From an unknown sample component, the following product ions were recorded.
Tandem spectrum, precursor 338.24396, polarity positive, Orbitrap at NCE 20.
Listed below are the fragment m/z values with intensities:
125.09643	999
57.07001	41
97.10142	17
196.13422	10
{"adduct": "[M+H]+", "fragments": "125.09643 C8H13O+, 57.07001 C4H9+", "diagnostic_ions": "57.07001 = butyl cation", "formula": "C18H31N3O3", "smiles": "CC(C)COC(C)c1noc(CN(C)C(=O)C2C(C)(C)C2(C)C)n1"}
